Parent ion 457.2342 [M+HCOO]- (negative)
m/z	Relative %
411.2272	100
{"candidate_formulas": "C22H34F2N2OS (0.0 ppm), C24H32N2O4 (-0.5 ppm), C24H38ClFS (-1.7 ppm), C25H28N6 (-3.8 ppm), C22H37O5P (-4.5 ppm); 35 CHNOPSFCl formulas within 5 ppm", "formula": "C24H32N2O4", "fragments": "411.2272 C24H31N2O4-", "neutral_losses": "CH2O2 (formic acid from the adduct) to 411.2272", "class": "Benzene and substituted derivatives / Benzoic acids and derivatives", "groups": "carboxylic acid, urea, benzene ring", "name": "trans-AUCB", "smiles": "O=C(NC1CCC(Oc2ccc(C(=O)O)cc2)CC1)NC12CC3CC(CC(C3)C1)C2", "instrument": "Orbitrap ID-X", "collision_energy": "NCE 20%"}
